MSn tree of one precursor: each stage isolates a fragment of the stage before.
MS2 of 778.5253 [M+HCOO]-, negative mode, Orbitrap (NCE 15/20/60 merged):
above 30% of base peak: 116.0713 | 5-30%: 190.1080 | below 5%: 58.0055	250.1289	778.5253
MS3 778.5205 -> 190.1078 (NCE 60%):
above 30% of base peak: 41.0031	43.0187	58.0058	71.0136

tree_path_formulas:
C42H72N3O10- -(C34H56N2O6)-> C8H16NO4-
Question: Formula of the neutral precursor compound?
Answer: C41H71N3O8
Question: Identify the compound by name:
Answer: Tildipirosin
Question: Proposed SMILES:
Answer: C1CCCCN1CCC1CC(C)C(=O)C=CC(C)=CC(CN2CCCCC2)C(CC)OC(=O)CC(O)C(C)C1OC1OC(C)C(O)C(N(C)C)C1O
